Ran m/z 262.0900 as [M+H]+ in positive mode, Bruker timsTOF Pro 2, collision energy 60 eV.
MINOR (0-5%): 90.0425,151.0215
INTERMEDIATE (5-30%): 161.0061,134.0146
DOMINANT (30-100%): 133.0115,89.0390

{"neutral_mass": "261.0823", "formula": "C14H15NO2S", "groups": "amide; alcohol; benzene ring; piperidine; thiophene", "smiles": "O=C(c1ccc2sccc2c1)N1CCC(O)CC1"}
